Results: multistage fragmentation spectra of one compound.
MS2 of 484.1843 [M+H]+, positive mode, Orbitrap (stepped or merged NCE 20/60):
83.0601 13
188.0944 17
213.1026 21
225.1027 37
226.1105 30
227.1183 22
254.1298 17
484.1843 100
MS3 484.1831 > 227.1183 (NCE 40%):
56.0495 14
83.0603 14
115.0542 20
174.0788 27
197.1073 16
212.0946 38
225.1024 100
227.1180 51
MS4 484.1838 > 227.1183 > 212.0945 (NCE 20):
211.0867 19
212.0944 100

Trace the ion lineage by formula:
C26H25F3N3O3+ -(C12H10F3NO2)-> C14H15N2O+ -(CH3)-> C13H12N2O+
{"formula": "C26H24F3N3O3", "smiles": "COc1cc(C=C2CCC3COCC(c4cc(F)c(F)c(F)c4)N3C2=O)ccc1-n1cnc(C)c1", "name": "gamma-Secretase Modulators"}
